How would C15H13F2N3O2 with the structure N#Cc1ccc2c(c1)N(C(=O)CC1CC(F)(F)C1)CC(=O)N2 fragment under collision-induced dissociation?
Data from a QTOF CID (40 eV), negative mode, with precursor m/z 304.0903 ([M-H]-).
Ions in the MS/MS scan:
- s [> 30 %]: 142.0417 170.0368 172.0519 [C9H6N3O-]
- m [5–30 %]: 127.0301 [C8H3N2-] 144.0572 [C8H6N3-] 154.0410 [C9H4N3-] 157.0284 158.0361 [C8H4N3O-]
CCS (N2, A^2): 167.5
